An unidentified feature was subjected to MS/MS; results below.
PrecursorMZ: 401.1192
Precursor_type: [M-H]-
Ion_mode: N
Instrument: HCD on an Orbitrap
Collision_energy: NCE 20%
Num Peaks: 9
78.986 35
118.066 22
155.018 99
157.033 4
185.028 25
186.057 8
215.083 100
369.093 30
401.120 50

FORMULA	C20H22N2O5S
SMILES	COc1ccc(S(C)(=O)=O)cc1C(=O)NC1CCN(Cc2ccccc2)C1=O
